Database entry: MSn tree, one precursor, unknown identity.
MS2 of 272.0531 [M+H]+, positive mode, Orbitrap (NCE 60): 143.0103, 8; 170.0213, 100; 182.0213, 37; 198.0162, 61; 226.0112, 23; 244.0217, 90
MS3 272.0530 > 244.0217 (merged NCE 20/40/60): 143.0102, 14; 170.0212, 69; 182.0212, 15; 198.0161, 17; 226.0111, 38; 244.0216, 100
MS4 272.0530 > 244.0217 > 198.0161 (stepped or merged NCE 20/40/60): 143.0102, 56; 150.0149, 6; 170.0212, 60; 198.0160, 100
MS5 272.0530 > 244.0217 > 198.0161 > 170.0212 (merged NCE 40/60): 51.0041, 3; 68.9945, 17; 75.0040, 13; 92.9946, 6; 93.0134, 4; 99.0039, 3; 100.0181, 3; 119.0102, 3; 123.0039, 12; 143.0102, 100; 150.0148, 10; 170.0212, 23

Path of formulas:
C12H9F3NO3+ -(C2H4)-> C10H5F3NO3+ -(CH2O2)-> C9H3F3NO+ -(CO)-> C8H3F3N+
{"formula": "C12H8F3NO3", "smiles": "CCOC(=O)c1c[nH]c2c(F)c(F)c(F)cc2c1=O"}
